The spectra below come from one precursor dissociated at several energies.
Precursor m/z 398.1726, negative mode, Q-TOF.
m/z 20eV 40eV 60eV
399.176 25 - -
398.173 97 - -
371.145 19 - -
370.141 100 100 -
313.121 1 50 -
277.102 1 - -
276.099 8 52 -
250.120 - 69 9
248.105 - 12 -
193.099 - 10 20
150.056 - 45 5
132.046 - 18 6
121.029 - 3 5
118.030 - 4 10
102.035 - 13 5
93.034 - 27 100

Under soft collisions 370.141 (C19H20N3O5-) leads; under hard collisions 93.034 (C6H5O-) leads.
ADDUCT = [M-H]-
FRAGMENTS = 370.141 C19H20N3O5-; 313.121 C17H17N2O4-; 276.099 C13H14N3O4-; 250.120 C12H16N3O3-; 248.105 C12H14N3O3-; 193.099 C10H13N2O2-; 150.056 C8H8NO2-; 132.046 C8H6NO-
FORMULA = C21H25N3O5
NAME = 2-[(2-ethoxyphenyl)formamido]-N-[1-(furan-2-carbonyl)piperidin-4-yl]acetamide
SMILES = CCOc1ccccc1C(=O)NCC(=O)NC1CCN(C(=O)c2ccco2)CC1
